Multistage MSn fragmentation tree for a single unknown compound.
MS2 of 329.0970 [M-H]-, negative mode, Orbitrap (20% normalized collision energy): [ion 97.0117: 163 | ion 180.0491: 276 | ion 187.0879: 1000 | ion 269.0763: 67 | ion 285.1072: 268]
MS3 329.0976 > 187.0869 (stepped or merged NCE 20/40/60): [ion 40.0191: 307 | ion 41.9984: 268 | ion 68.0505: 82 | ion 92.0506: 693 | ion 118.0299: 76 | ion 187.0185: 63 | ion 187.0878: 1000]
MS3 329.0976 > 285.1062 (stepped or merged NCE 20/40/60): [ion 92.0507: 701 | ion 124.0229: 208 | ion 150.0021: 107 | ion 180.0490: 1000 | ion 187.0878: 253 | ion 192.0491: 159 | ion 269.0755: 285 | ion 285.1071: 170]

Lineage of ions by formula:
C17H17N2O3S- -(C6H6O2S)-> C11H11N2O-
C17H17N2O3S- -(CO2)-> C16H17N2OS-
Molecular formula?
C17H18N2O3S
Inferred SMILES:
CN(Cc1ccsc1C(=O)O)C1CCN(c2ccccc2)C1=O
